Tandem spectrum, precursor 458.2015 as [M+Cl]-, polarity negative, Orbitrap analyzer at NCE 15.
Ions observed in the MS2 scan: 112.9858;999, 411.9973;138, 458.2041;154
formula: C25H30FN3O2
rdbe: 12
